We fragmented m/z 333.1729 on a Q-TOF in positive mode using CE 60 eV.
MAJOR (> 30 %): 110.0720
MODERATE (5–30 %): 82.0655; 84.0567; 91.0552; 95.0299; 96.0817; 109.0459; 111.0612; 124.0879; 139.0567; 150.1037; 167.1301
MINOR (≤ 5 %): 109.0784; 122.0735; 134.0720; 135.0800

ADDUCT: [M+H]+
FORMULA: C17H21FN4O2
NAME: 2-(3-fluorophenoxy)-1-[4-(4-methyl-4H-1,2,4-triazol-3-yl)piperidin-1-yl]propan-1-one
SMILES: CC(Oc1cccc(F)c1)C(=O)N1CCC(c2nncn2C)CC1
